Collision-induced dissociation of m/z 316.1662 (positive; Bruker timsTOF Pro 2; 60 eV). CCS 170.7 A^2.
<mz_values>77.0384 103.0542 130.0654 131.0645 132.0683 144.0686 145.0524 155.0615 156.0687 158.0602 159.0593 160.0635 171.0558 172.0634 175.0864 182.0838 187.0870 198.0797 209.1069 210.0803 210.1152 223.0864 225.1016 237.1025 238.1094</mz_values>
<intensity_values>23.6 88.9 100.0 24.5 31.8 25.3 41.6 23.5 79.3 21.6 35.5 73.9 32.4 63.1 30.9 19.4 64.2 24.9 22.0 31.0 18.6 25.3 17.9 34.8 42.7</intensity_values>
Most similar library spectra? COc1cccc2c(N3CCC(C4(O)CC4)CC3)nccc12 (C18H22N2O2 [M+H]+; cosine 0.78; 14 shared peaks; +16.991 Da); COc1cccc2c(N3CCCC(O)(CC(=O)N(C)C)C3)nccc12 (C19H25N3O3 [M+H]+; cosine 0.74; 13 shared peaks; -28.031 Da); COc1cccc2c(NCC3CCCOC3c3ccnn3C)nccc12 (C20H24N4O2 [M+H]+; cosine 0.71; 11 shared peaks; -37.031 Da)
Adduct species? [M+H]+
Formula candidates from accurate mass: C9H23ClFN7O2 (+1.1 ppm), C17H21N3O3 (+2.0 ppm), C10H18FN9O2 (+6.9 ppm); 34 CHNOPSFCl formulas within 10 ppm
Molecular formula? C17H21N3O3
Fragment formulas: 238.1094 C15H14N2O+, 237.1025 C15H13N2O+, 187.0870 C11H11N2O+, 172.0634 C10H8N2O+, 160.0635 C9H8N2O+, 156.0687 C10H8N2+, 145.0524 C9H7NO+, 130.0654 C9H8N+
What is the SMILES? COc1cccc2c(N3CCCC(O)(CC(N)=O)C3)nccc12
